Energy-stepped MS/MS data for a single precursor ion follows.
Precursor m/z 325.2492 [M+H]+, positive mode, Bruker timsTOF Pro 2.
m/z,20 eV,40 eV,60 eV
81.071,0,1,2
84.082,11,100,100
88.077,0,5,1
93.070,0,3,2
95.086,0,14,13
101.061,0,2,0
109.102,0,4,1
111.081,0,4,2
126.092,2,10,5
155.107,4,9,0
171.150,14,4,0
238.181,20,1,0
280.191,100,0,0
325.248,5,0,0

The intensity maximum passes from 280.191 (C16H26NO3+) at low energy to 84.082 (C5H10N+) at high energy.
Which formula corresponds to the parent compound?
C18H32N2O3
Canonical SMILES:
CCNC(=O)CC1CCCCN1C(=O)CC1CCOC(CC)C1
